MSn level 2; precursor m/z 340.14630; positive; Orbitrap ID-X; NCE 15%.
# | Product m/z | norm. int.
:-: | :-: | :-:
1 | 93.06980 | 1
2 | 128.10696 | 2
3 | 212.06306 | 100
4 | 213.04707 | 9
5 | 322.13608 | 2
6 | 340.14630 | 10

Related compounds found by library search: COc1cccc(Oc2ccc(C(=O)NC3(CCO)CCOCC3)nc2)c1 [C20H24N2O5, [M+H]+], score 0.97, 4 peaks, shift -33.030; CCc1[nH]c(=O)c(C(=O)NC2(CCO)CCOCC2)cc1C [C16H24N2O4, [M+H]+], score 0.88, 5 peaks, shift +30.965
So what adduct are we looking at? [M+H]+
Formula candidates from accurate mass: C16H19F2N3O3 (-1.3 ppm), C13H26ClN3O3S (+2.0 ppm), C11H19F6N3O2 (+2.6 ppm); 28 CHNOPSFCl formulas within 5 ppm
Formula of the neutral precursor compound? C16H19F2N3O3
Tentative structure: O=C(NC1(CCO)CCOCC1)c1cccc2[nH]c(C(F)F)nc12
